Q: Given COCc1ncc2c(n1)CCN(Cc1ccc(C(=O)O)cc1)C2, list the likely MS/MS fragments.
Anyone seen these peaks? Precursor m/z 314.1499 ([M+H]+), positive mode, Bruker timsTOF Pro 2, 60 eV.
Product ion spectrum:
107.0510 100
120.0665 31
151.0857 28
156.1368 27
129.0201 8
Ion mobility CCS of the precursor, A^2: 144.9
